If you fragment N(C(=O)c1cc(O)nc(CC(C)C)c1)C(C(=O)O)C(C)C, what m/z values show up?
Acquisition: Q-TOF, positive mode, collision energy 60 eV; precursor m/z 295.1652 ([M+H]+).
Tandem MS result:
++, 5-30%: 91.042 [C6H5N+], 80.050 [C5H6N+], 152.059 [C7H8N2O2+], 105.071, 91.055 | +++, 30-100%: 151.100 [C9H13NO+], 108.045 [C6H6NO+], 109.052 [C6H7NO+]
Collision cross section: 179.7
